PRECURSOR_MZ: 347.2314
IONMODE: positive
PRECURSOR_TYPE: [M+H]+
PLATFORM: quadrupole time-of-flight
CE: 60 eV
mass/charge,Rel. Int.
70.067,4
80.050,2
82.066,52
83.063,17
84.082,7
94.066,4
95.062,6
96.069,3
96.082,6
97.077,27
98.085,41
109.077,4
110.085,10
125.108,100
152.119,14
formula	C16H26N8O
name	1-[(1-cyclopropyl-1H-1,2,3,4-tetrazol-5-yl)methyl]-4-{1-[3-(propan-2-yl)-1,2,4-oxadiazol-5-yl]ethyl}piperazine
smiles	n1oc(C(C)N2CCN(Cc3nnnn3C3CC3)CC2)nc1C(C)C
